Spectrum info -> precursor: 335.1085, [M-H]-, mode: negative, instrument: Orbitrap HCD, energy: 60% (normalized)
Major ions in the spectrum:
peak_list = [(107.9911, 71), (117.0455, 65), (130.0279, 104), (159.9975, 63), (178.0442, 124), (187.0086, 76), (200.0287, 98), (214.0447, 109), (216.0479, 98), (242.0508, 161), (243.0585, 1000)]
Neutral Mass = 336.1157
Precursor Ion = C17H15N6S-
Formula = C17H16N6S
Smiles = CCc1nc(Nc2cnn(Cc3ccccn3)c2)c2ccsc2n1
